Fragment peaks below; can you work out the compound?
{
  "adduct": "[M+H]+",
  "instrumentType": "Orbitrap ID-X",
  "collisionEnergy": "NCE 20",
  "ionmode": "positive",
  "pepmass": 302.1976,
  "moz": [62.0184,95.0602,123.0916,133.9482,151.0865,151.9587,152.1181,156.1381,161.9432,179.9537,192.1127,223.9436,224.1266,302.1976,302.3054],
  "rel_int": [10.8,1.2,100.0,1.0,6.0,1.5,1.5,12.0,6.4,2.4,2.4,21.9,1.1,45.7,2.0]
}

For [M+H]+ the neutral molecule weighs 302.1976 - 1.0073 = 301.1903.
With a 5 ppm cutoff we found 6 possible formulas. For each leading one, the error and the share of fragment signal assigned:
C16H23N5O +0.2 ppm, 73%
C13H24FN5O2 -3.6 ppm, 72%
C15H27NO5 +4.7 ppm, 7%
Tie-break: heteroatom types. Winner C16H23N5O (+0.2 ppm, RDBE 8); runner-up C13H24FN5O2 needs more element kinds.
Working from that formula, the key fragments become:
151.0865 C8H11N2O+, loss of C8H13N3
123.0916 C7H11N2+, loss of C9H13N3O
In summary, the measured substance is n1(CC)cc(CCN2CCc3ncnc(OCC)c3C2)cn1, of composition C16H23N5O.
